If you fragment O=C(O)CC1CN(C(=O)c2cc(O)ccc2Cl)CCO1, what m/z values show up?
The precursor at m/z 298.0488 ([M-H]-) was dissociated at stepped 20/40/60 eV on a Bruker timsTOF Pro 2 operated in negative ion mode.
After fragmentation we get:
M/Z | I [%] | Ion
298.049 | 100 | C13H13ClNO5-
254.059 | 77 | C12H13ClNO3-
218.082 | 11 | C12H12NO3-
126.996 | 9 | C6H4ClO-
170.986 | 9 | 
173.048 | 6 | C10H7NO2-
214.028 | 5 | C9H9ClNO3-
